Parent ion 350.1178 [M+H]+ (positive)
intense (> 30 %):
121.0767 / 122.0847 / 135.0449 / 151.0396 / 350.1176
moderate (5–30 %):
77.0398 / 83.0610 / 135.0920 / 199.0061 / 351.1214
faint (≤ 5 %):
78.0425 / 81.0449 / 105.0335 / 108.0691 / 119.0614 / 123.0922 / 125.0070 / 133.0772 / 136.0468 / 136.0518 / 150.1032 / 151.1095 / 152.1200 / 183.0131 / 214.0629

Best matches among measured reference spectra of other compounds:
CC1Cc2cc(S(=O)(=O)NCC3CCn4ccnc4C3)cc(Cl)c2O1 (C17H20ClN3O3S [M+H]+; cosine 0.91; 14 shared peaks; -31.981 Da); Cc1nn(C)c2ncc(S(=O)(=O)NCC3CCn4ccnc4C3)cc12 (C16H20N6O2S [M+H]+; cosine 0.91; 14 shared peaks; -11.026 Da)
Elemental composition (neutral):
C16H19N3O4S
What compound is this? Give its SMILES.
Cc1cc2c(cc1S(=O)(=O)NCC1CCn3ccnc3C1)OCO2
Instrument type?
Bruker timsTOF Pro 2
Collision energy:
40 eV
Collision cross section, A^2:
240.9
